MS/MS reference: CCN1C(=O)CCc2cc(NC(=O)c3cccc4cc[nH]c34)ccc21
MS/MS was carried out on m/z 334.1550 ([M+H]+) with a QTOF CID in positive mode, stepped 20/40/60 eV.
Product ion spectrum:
334.156 100
191.118 21
162.079 26
145.077 2
144.045 60
134.084 6
133.077 4
121.077 3
118.066 4
116.050 41
107.073 2
89.039 4
CCS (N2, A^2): 189.8
